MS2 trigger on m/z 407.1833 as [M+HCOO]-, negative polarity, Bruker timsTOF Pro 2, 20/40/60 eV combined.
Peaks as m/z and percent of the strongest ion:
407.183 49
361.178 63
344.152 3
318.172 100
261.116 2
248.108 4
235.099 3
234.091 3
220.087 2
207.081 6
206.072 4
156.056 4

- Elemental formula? C20H22N6O
- Structure, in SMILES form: CCc1cc(N2CCC(NC(N)=O)CC2)n2c(nc3ccccc32)c1C#N
